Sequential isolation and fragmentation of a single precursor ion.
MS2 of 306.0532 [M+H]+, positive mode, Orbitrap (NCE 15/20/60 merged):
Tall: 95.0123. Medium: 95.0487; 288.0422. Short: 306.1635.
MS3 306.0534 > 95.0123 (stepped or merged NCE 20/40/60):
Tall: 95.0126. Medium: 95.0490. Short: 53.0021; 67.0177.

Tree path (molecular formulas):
C15H13ClNO4+ -(C10H10ClNO2)-> C5H3O2+
Formula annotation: C15H12ClNO4
Connectivity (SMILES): Cc1ccc(Cl)c2c1NC(=O)C2(O)CC(=O)c1ccco1
Which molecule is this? 4-chloro-3-[2-(furan-2-yl)-2-oxoethyl]-3-hydroxy-7-methyl-1,3-dihydro-2H-indol-2-one
